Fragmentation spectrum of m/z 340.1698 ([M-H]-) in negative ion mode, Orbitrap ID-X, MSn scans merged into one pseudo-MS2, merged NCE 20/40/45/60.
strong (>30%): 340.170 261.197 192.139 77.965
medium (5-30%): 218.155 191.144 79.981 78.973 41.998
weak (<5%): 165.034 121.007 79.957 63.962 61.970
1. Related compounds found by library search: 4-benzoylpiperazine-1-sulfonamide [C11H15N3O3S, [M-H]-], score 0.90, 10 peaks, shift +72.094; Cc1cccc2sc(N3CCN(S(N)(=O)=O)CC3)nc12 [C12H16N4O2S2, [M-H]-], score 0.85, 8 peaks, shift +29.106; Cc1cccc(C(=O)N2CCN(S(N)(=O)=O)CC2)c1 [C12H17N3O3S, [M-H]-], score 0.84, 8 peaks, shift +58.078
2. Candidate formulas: C16H27N3O3S (-0.7 ppm), C14H21F2N7O (-1.4 ppm), C9H21F6N7 (+2.4 ppm), C9H24FN9O2S (+3.8 ppm); 21 CHNOPSFCl formulas within 5 ppm
3. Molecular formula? C16H27N3O3S
4. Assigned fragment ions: 261.197 C16H25N2O-, 218.155 C14H20NO-, 192.139 C12H18NO-, 191.144 C13H19O-, 79.981 H2NO2S-, 78.973 HNO2S-, 77.965 NO2S-, 41.998 CNO-
5. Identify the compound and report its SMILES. CC12CC3CC(C1)CC(C(=O)N1CCN(S(N)(=O)=O)CC1)(C3)C2
